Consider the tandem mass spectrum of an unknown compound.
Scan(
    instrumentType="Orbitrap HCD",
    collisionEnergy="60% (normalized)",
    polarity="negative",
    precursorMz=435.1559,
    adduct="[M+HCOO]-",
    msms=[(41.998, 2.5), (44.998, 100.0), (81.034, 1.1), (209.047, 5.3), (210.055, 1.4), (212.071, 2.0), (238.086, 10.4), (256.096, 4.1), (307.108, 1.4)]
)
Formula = C23H22N2O4
Name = 10-ETHYL-N-[1-(2-FURYL)-2-PROPANYL]-11-OXO-10,11-DIHYDRODIBENZO[B,F][1,4]OXAZEPINE-8-CARBOXAMIDE
Smiles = CCN1C(=O)c2ccccc2Oc2ccc(C(=O)NC(C)Cc3ccco3)cc21
